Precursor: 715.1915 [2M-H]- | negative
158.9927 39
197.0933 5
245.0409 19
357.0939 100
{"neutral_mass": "358.0999", "formula": "C15H19FN2O5S", "smiles": "CC(NS(=O)(=O)c1ccc(F)cc1)C(=O)NC1(CC(=O)O)CCC1", "name": "2-{1-[2-(4-fluorobenzenesulfonamido)propanamido]cyclobutyl}acetic acid", "instrument": "Bruker timsTOF Pro 2", "collision_energy": "20/40/60 eV combined", "ccs": "241.5"}
